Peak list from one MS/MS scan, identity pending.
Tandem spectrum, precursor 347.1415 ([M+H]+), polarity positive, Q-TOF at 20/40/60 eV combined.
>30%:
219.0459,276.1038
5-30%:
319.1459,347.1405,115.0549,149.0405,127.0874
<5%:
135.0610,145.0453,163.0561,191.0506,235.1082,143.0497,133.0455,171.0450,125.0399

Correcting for [M+H]+, the parent compound comes out at 347.1415 - 1.0073 = 346.1342 Da.
Within 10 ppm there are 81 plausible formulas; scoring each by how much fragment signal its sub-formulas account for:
C9H21F2N6O4P +3.5 ppm, 97%
C18H19FN2O4 +3.9 ppm, 100%
C16H21F3N2OS +4.5 ppm, 99%
Equal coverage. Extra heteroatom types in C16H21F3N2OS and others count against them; C18H19FN2O4 stands (+3.9 ppm, RDBE 10).
Identify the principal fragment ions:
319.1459 C17H20FN2O3+, loss of carbon monoxide (CO)
276.1038 C15H15FNO3+, loss of C3H5NO
219.0459 C12H8FO3+, loss of C6H12N2O
163.0561 C10H8FO+, loss of C8H12N2O3
145.0453 C10H6F+, loss of C8H14N2O4
127.0874 C6H11N2O+, loss of C12H9FO3
Fragments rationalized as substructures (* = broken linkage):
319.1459 *NCCCN(C(=O)c1ccc(COc2ccc(F)cc2)o1)C(*)C
219.0459 *C(=O)c1ccc(COc2ccc(F)cc2)o1
127.0874 *N1CCCNC(=O)C1C
The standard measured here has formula C18H19FN2O4 and structure CC1C(=O)NCCCN1C(=O)c1ccc(COc2ccc(F)cc2)o1.
